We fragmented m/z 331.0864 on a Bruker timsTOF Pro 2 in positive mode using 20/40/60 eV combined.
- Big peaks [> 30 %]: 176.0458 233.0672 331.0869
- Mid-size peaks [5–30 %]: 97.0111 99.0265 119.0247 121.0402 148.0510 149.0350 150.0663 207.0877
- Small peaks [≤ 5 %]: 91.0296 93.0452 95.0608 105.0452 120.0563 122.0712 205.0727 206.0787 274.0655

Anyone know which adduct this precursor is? [M+H]+. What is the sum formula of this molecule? C15H14N4O3S. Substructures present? amide; pyridine; thiophene; pyrimidine. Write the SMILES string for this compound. C(=O)(Cc1cccs1)Nc1cnc2c(c1)c(=O)n(C)c(=O)n2C.
